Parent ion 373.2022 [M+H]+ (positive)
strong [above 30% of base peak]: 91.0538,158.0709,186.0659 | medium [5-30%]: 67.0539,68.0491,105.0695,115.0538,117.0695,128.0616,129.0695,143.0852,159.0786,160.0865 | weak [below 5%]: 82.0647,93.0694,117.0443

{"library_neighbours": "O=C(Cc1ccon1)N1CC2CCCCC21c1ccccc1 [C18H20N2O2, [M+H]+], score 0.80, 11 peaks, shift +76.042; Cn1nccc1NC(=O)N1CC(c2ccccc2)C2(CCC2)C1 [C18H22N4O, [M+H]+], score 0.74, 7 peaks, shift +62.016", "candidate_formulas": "C15H25F5N4O (+0.2 ppm), C23H24N4O (-0.2 ppm), C10H23F3N10O2 (-2.2 ppm); 30 CHNOPSFCl formulas within 5 ppm", "formula": "C23H24N4O", "fragments": "186.0659 C10H8N3O+, 160.0865 C9H10N3+, 158.0709 C9H8N3+, 91.0538 C7H7+, 67.0539 C5H7+", "diagnostic_ions": "91.0538 = benzyl/tropylium", "rdbe": "14", "name": "(1R,3R,5S)-8-[4-(5-methyl-4H-1,2,4-triazol-3-yl)benzoyl]-3-phenyl-8-azabicyclo[3.2.1]octane", "smiles": "Cc1nc(-c2ccc(C(=O)N3C4CCC3CC(c3ccccc3)C4)cc2)n[nH]1", "instrument": "Orbitrap ID-X", "collision_energy": "NCE 60"}
